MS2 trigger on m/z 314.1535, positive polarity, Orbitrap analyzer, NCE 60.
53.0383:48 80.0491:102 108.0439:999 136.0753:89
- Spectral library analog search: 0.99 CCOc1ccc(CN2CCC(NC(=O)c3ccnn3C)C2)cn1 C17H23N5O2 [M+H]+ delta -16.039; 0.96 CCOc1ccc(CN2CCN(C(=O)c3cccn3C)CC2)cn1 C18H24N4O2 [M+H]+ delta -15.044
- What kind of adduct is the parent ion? [M+H]+
- What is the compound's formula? C14H23N3O3S
- Annotated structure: CCS(=O)(=O)N1CCN(Cc2ccc(OCC)nc2)CC1
- Name: 1-(ETHANESULFONYL)-4-[(6-ETHOXYPYRIDIN-3-YL)METHYL]PIPERAZINE
